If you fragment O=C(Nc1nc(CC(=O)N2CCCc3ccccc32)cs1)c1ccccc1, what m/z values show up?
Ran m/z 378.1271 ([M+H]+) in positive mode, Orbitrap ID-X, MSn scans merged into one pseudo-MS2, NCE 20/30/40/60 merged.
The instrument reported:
51.0229:0.28
77.0385:0.36 = C6H5+
79.0541:0.05 = C6H7+
89.0385:0.11 = C7H5+
90.0463:0.08 = C7H6+
95.0491:0.19
103.0542:0.03 = C8H7+
104.0494:0.21 = C7H6N+
105.0334:0.91 = C7H5O+
105.0698:0.05 = C8H9+
106.0650:0.48 = C7H8N+
117.0573:0.33 = C8H7N+
130.0651:0.04 = C9H8N+
131.0729:0.08 = C9H9N+
132.0807:0.42 = C9H10N+
134.0965:0.39 = C9H12N+
160.0757:1.00 = C10H10NO+
217.0431:0.36 = C11H9N2OS+
245.0381:0.14 = C12H9N2O2S+
378.1268:0.46 = C21H20N3O2S+
